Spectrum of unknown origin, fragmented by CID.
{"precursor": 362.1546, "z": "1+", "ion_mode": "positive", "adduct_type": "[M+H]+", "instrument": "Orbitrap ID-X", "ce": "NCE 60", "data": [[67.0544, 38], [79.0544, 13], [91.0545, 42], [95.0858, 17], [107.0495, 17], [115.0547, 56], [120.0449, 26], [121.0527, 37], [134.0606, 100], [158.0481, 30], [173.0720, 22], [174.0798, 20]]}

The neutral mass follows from [M+H]+ as 362.1546 - 1.0073 = 361.1473 Da.
Mass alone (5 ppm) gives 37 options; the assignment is C18H23N3O3S, error +3.6 ppm, RDBE 9.
Main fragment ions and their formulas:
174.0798 C10H10N2O+, loss of C8H14NO2S
173.0720 C10H9N2O+, loss of C8H15NO2S
158.0481 C9H6N2O+, loss of C9H18NO2S
91.0545 C7H7+, loss of C11H17N3O3S
67.0544 C5H7+, loss of C13H17N3O3S
Bond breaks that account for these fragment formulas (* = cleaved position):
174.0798 *c1cnn(-c2ccccc2OC)c1
173.0720 *c1cnn(-c2ccccc2OC)c1
158.0481 *Oc1ccccc1-n1cc(*)cn1
67.0544 *CCCCC*
This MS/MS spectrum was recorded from c1cccc(-n2cc(S(=O)(=O)N3CC4(CCCCC4)C3)cn2)c1OC, which has the formula C18H23N3O3S.
